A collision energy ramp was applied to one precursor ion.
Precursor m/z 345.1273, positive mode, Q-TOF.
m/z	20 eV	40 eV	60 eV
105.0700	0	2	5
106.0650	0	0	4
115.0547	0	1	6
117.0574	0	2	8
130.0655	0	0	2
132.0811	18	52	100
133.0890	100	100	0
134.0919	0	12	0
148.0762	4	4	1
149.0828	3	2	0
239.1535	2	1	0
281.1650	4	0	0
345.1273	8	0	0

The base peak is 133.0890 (C9H11N+) when the collision energy is low and 132.0811 (C9H10N+) when it is high.
Q: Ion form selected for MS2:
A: [M+H]+
Q: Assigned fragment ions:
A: 133.0890 C9H11N+, 132.0811 C9H10N+
Q: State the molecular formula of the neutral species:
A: C18H20N2O3S
Q: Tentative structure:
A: CC(=O)Nc1cc(S(=O)(=O)Nc2ccc3c(c2)CCC3)ccc1C
